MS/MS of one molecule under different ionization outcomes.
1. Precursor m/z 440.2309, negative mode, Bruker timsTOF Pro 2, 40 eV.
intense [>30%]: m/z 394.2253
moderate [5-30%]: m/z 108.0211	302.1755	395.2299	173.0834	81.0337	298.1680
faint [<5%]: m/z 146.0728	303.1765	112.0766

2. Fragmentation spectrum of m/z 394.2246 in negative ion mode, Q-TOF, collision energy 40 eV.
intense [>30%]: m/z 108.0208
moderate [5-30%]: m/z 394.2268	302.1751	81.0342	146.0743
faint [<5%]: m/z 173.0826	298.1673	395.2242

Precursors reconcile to 395.2327 from 440.2309 as [M+HCOO]-, 395.2319 from 394.2246 as [M-H]-.
- Neutral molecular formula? C22H29N5O2
- Product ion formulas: from the [M+HCOO]- precursor, 394.2253 C22H28N5O2-; 298.1680 C16H20N5O-; 173.0834 C9H9N4-; 108.0211 C4H2N3O-; 81.0337 C5H5O-
- Which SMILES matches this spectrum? O=C(Nc1cnn(Cc2ccccn2)c1)C1CCC(NC(=O)C2CCCC2)CC1
